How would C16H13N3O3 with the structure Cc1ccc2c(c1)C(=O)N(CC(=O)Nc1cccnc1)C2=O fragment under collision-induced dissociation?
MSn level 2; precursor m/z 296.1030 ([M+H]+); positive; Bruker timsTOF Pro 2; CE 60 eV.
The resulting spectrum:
mid: 65.0389; 78.0342 [C5H4N+]; 79.0418 [C5H5N+]; 89.0387 [C7H5+]; 90.0465 [C7H6+]; 107.0607 [C6H7N2+]; 116.0500 [C8H6N+]; 118.0417 [C6H4N3+]; 121.0402 [C6H5N2O+]; 144.0445 [C9H6NO+]; 146.0613 [C9H8NO+]. high: 91.0547 [C7H7+]; 95.0607 [C5H7N2+]; 119.0494 [C8H7O+]; 147.0445 [C9H7O2+]; 174.0556 [C10H8NO2+].
